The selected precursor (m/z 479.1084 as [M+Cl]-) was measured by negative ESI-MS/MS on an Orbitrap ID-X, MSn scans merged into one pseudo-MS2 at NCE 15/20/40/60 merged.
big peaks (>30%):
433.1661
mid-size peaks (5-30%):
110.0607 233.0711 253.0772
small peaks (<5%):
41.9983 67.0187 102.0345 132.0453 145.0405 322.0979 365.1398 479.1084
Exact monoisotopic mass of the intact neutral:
444.1407
Formulas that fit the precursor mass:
C19H25F5O4S (-0.8 ppm), C12H22F6N6O3S (+2.6 ppm), C24H25FO5S (-3.8 ppm); 142 CHNOPSFCl formulas within 5 ppm
Suggest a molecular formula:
C24H25FO5S
Annotated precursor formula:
C24H25ClFO5S-
Detected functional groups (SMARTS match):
alcohol, benzene ring, thiophene, aryl fluoride
Molecular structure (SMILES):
Cc1ccc(C2OC(CO)C(O)C(O)C2O)cc1Cc1ccc(-c2ccc(F)cc2)s1
Proper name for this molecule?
Canagliflozin
